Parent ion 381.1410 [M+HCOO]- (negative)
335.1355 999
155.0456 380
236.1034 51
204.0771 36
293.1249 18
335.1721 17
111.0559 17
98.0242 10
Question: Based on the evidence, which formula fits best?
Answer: C15H20N4O5
Question: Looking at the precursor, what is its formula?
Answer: C16H21N4O7-
Question: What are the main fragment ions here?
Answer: 335.1355 C15H19N4O5-, 236.1034 C11H14N3O3-, 155.0456 C6H7N2O3-
Question: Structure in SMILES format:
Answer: CNC(=O)c1ccc(OC)c(NC(=O)CNC(=O)CNC(C)=O)c1
Question: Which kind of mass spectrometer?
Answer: Orbitrap ID-X
Question: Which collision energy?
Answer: 20% (normalized)
